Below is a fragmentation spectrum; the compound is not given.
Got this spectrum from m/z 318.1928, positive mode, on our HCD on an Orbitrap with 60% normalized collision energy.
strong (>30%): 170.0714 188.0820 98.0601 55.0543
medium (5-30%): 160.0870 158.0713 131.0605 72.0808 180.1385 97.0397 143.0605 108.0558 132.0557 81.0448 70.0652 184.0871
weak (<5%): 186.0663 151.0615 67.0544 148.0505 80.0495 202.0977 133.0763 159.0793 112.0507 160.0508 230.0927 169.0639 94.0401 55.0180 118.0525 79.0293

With [M+H]+ as the ion type, we get M = 318.1928 - 1.0073 = 317.1855.
Mass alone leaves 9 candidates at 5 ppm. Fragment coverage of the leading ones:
C16H23N5O2 +1.1 ppm, 100%
C13H24FN5O3 -2.5 ppm, 35%
C16H31NOS2 +2.6 ppm, 29%
C14H28N3O3P -4.1 ppm, 35%
C15H28ClN3O2 -4.7 ppm, 32%
Best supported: C16H23N5O2, mass error +1.1 ppm, RDBE 8.
Top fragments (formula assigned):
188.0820 C10H10N3O+, loss of C6H14N2O
170.0714 C10H8N3+, loss of C6H16N2O2
160.0870 C9H10N3+, loss of C7H14N2O2
98.0601 C5H8NO+, loss of C11H16N4O
55.0543 C4H7+, loss of C12H17N5O2
Suggested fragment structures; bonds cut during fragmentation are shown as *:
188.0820 *C(=O)c1nccnc1N1CCC(*)CC1
160.0870 *c1nccnc1N1CCC(*)CC1
98.0601 *C(=O)N1CCCC1
55.0543 *CCCC*
These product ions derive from n1ccnc(N2CCC(CC(=O)N3CCCC3)CC2)c1C(N)=O, molecular formula C16H23N5O2.
